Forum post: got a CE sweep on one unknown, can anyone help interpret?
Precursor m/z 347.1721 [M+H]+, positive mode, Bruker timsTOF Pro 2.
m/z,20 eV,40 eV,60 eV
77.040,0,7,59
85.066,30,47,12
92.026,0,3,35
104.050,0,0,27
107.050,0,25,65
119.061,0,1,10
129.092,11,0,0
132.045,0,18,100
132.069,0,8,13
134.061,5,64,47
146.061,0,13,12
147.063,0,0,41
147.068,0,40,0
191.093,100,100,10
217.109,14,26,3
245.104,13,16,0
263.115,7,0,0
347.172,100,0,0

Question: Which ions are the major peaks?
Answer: 245.104 C12H13N4O2+, 217.109 C11H13N4O+, 191.093 C9H11N4O+, 147.068 C7H7N4+, 129.092 C7H13O2+, 107.050 C7H7O+, 85.066 C5H9O+, 77.040 C6H5+
Question: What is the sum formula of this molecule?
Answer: C17H22N4O4
Question: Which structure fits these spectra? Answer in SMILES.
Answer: COc1cccc(-n2cc(NC(=O)C(C)OCC3CCCO3)nn2)c1
